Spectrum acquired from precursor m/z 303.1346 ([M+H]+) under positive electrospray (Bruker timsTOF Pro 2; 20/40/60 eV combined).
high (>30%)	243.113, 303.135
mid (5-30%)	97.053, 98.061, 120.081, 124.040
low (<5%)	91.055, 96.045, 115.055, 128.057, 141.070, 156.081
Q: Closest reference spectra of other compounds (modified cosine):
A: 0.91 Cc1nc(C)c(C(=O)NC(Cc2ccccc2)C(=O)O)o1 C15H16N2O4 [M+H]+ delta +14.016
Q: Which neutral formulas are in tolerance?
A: C16H18N2O4 (+2.2 ppm), C19H17F3 (-3.0 ppm), C7H17F3N8S (+8.0 ppm); 40 CHNOPSFCl formulas within 10 ppm
Q: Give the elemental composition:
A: C16H18N2O4
Q: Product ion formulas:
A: 243.113 C14H15N2O2+; 124.040 C6H6NO2+; 120.081 C8H10N+; 98.061 C5H8NO+; 97.053 C5H7NO+; 96.045 C5H6NO+
Q: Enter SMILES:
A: COC(=O)C(Cc1ccccc1)NC(=O)c1oc(C)nc1C
